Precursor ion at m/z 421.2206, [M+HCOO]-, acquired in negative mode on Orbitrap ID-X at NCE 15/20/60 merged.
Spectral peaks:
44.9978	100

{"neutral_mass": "376.2223", "precursor_ion": "C19H29N6O5-", "formula": "C18H28N6O3", "rdbe": "8", "groups": "alcohol; secondary amine; pyrrolidine; pyrazole; pyrimidine", "smiles": "Cc1nn(CCO)c(C)c1CNC1CCN(c2cc(=O)n(C)c(=O)n2C)C1"}
